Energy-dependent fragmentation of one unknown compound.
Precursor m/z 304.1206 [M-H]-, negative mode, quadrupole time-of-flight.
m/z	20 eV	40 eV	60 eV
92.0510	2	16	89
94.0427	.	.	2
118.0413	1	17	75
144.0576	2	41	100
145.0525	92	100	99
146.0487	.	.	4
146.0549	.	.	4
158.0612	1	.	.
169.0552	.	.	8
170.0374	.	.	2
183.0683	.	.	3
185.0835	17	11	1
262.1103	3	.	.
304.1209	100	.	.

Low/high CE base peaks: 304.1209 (C17H14N5O-) / 144.0576 (C8H6N3-).
Formula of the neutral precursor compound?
C17H15N5O
Candidate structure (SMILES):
O=C1CC(Nc2ccc3nccnc3n2)CN1c1ccccc1
